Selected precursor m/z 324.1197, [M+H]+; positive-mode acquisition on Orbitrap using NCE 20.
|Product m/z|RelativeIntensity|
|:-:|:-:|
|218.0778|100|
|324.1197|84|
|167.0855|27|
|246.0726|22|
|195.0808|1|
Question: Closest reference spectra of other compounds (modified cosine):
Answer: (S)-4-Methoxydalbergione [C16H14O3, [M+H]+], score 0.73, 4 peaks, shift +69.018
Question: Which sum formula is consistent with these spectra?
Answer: C20H15F2NO
Question: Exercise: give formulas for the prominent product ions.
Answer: 246.0726 C14H10F2NO+, 218.0778 C13H10F2N+, 167.0855 C13H11+
Question: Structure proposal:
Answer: O=C(Nc1c(F)cccc1F)C(c1ccccc1)c1ccccc1
